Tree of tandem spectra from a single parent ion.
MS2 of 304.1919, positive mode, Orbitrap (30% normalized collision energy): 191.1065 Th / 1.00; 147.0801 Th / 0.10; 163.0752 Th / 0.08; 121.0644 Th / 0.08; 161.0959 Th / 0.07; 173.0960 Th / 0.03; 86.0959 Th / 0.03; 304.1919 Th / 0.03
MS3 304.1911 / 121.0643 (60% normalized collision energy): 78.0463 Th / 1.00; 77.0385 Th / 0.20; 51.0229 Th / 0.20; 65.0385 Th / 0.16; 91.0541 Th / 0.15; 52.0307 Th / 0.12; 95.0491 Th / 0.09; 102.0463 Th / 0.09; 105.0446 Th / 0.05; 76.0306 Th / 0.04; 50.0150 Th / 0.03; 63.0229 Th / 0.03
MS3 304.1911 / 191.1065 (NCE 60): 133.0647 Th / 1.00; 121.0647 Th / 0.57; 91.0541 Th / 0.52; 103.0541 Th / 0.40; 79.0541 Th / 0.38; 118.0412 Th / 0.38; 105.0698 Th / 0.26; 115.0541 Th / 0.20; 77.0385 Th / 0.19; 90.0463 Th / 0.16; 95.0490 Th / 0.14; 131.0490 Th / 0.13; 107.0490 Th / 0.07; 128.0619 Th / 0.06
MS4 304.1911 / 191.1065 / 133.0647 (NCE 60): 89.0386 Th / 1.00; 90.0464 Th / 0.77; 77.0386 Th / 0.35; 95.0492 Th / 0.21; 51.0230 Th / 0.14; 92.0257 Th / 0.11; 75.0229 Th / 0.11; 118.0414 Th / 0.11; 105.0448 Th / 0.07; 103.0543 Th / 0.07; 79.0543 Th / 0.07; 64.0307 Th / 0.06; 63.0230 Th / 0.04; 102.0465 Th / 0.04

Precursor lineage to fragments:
C18H26NO3+, minus C10H17NO2 gives C8H9O+
C18H26NO3+, minus C6H11NO gives C12H15O2+, minus C3H6O gives C9H9O+
1. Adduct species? [M+H]+
2. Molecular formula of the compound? C18H25NO3
3. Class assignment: Benzenoids / Benzene and substituted derivatives
4. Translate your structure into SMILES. C1CCCN(C(=O)C2(c3ccc(OC)cc3)CCOCC2)C1
